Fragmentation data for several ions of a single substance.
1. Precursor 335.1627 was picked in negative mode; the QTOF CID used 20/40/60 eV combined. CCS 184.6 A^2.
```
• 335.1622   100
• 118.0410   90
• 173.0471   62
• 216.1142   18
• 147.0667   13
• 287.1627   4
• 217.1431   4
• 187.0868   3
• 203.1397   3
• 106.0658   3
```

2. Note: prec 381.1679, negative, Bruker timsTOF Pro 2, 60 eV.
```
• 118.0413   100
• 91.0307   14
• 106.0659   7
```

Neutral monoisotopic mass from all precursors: 336.1700 from 335.1627 as [M-H]-, 336.1697 from 381.1679 as [M+HCOO]-.
Formula: C18H20N6O
Fragments: from the [M-H]- precursor, 216.1142 C12H14N3O-; 187.0868 C11H11N2O-; 173.0471 C8H5N4O-; 147.0667 C7H7N4-; 118.0410 C6H4N3-
Smiles: O=C(NCc1nnc2ccccn12)NC1CCN(c2ccccc2)C1
